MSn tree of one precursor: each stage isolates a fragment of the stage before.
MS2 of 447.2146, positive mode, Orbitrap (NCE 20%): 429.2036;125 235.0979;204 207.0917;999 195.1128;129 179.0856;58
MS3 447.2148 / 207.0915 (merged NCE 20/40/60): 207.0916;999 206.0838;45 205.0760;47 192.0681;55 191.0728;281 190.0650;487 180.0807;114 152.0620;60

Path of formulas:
C24H27N6O3+, minus C10H16N4O3 gives C14H11N2+
{"adduct": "[M+H]+", "formula": "C24H26N6O3", "name": "Olmesartan", "smiles": "CCCc1nc(C(C)(C)O)c(C(=O)O)n1Cc1ccc(-c2ccccc2-c2nn[nH]n2)cc1"}
